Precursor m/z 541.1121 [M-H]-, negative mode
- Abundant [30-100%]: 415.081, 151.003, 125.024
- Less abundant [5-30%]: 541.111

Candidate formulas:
C24H18ClF3N8O2 (+0.1 ppm), C23H19FN6O9 (-0.7 ppm), C16H30ClF2N4O8PS (+2.8 ppm), C30H22O10 (-3.5 ppm), C12H28Cl2F4N8O5S (-4.2 ppm); 353 CHNOPSFCl formulas within 5 ppm
Anyone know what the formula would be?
C30H22O10
Note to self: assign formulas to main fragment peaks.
415.081 C24H15O7-, 151.003 C7H3O4-, 125.024 C6H5O3-
Structural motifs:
ketone; phenol; benzene ring
Propose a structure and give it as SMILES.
O=C1CC(c2ccc(O)cc2)Oc2c1c(O)cc(O)c2C1C(=O)c2c(O)cc(O)cc2OC1c1ccc(O)cc1
Instrument:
Orbitrap ID-X
CE:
20% (normalized)
